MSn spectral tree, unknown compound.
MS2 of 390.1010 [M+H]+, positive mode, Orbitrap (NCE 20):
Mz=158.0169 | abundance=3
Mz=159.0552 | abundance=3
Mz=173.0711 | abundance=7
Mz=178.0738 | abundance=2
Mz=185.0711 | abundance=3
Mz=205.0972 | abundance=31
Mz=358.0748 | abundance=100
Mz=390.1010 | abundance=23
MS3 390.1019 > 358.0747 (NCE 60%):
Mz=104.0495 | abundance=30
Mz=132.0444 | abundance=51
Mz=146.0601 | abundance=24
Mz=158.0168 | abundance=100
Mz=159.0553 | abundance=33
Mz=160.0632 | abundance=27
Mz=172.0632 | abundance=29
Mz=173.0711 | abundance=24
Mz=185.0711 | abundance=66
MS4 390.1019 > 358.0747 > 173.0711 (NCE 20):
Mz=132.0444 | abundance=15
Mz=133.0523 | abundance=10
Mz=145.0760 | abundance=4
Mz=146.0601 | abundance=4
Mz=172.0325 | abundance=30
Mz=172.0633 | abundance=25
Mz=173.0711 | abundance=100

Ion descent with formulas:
C19H18ClFN3O3+ -(CH4O)-> C18H14ClFN3O2+ -(C8H5ClFNO)-> C10H9N2O+
1. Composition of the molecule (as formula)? C19H17ClFN3O3
2. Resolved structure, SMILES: COCc1nc2cc(NC3CCN(c4ccc(F)c(Cl)c4)C3=O)ccc2o1
